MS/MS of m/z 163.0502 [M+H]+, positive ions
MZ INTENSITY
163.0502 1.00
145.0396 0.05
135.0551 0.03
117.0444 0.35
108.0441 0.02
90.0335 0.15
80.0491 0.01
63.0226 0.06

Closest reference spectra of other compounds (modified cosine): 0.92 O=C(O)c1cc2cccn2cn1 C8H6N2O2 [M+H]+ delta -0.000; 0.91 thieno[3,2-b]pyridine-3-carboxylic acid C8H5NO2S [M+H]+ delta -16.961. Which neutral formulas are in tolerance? C8H6N2O2 (0.0 ppm). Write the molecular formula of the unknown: C8H6N2O2. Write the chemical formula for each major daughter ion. 145.0396 C8H5N2O+; 117.0444 C7H5N2+. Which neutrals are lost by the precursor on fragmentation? H2O (water) to 145.0396, CH2O2 (formic acid (or H2O + CO)) to 117.0444. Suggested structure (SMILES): O=C(O)c1c[nH]c2cccnc12. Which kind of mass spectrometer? Orbitrap ID-X. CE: stepped or merged NCE 20/60.
